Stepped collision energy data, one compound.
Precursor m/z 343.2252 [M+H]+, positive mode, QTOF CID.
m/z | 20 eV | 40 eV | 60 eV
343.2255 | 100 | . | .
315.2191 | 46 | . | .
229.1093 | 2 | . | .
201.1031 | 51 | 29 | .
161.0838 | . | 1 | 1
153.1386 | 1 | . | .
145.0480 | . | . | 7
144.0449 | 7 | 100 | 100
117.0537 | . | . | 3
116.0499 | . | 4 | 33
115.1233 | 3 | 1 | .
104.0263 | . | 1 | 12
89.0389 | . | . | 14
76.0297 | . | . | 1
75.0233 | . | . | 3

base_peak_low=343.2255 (C18H27N6O+); base_peak_high=144.0449 (C9H6NO+)
FRAGMENTS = 201.1031 C12H13N2O+; 144.0449 C9H6NO+; 116.0499 C8H6N+; 89.0389 C7H5+
FORMULA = C18H26N6O
SMILES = C1CCN(C)CCN1CCCNC(=O)c1ccc(-n2ccnn2)cc1
NAME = N-[3-(4-methyl-1,4-diazepan-1-yl)propyl]-4-(1H-1,2,3-triazol-1-yl)benzamide
